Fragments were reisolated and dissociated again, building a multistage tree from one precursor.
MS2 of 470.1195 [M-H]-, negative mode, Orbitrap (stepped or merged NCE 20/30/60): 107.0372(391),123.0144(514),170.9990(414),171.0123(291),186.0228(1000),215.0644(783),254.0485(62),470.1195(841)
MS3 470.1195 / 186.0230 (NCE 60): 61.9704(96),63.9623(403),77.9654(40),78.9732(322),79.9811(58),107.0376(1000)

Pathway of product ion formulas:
C23H24N3O4S2-, minus C16H16N2OS gives C7H8NO3S-
Give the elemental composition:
C23H25N3O4S2
Suggested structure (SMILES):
c1cc(Sc2ccc(N)cc2)ccc1NC(=O)CCCNS(=O)(=O)c1ccc(OC)cc1
So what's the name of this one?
BI-6C9
